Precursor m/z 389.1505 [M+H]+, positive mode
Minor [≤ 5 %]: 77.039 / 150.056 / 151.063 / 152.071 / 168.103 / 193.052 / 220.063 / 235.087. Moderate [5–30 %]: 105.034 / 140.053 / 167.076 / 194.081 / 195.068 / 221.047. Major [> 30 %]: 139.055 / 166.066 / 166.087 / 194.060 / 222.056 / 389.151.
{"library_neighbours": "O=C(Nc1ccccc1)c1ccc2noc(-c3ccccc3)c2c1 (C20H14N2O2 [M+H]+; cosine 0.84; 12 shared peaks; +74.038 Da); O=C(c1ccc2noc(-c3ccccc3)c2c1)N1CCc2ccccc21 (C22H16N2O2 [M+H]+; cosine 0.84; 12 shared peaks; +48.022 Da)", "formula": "C23H20N2O4", "diagnostic_ions": "105.034 = benzoyl, 77.039 = phenyl", "rdbe": "15", "groups": "amide; methoxy; benzene ring", "smiles": "COc1ccc(N(C)C(=O)c2ccc3noc(-c4ccccc4)c3c2)cc1OC", "instrument": "Bruker timsTOF Pro 2", "collision_energy": "20/40/60 eV combined", "ccs": "191.2"}
